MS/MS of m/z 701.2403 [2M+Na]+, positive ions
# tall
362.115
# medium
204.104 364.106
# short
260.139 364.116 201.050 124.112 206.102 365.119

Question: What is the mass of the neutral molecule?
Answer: 339.1253
Question: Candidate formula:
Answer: C15H21N3O4S
Question: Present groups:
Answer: sulfone; tertiary amine; furan
Question: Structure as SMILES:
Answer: CN(Cc1nc(-c2ccoc2)no1)C1CCCCC1S(C)(=O)=O
Question: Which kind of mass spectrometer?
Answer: Bruker timsTOF Pro 2
Question: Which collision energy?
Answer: stepped 20/40/60 eV
Question: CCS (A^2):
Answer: 240.2
